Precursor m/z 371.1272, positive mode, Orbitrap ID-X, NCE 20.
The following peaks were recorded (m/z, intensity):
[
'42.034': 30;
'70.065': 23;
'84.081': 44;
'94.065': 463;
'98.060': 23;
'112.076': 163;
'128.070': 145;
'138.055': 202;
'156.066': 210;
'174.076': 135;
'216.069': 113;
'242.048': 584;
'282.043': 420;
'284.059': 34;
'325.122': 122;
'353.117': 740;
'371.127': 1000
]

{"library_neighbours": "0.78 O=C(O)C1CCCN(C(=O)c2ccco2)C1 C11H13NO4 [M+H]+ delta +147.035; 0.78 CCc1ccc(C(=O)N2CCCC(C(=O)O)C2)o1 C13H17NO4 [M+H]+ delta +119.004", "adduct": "[M+H]+", "formula": "C16H22N2O6S", "fragments": "353.117 C16H21N2O5S+; 282.043 C12H12NO5S+; 242.048 C10H12NO4S+; 156.066 C7H10NO3+; 138.055 C7H8NO2+; 128.070 C6H10NO2+; 112.076 C6H10NO+; 94.065 C6H8N+", "neutral_losses": "H2O (water) to 353.117", "smiles": "Cc1oc(C(=O)N2CCCC(C(=O)O)C2)cc1S(=O)(=O)N1CCCC1"}
